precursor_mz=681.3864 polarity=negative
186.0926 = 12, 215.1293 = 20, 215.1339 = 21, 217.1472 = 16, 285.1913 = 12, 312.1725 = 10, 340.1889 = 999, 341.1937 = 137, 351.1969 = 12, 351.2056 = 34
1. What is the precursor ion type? [2M-H]-
2. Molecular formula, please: C17H23N7O
3. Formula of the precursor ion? C34H45N14O2-
4. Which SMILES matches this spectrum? Cc1c(C(=O)N2CC(c3nc(C4CC4)n[nH]3)C(C3CC3)C2)nnn1C
5. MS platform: Bruker timsTOF Pro 2
6. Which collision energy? stepped 20/40/60 eV
7. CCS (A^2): 255.9
